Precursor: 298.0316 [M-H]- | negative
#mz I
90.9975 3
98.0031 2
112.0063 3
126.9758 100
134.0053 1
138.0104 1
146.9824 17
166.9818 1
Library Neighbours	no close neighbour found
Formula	C11H8ClF2N5O
Precursor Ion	C11H7ClF2N5O-
Fragments	146.9824 C6H2ClF2-, 126.9758 C6HClF-
Smiles	c1c(F)c(Cl)cc(F)c1C(=O)NC1(c2nnn[nH]2)CC1
Instrument	Bruker timsTOF Pro 2
Collision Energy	60 eV
Ccs	164.0
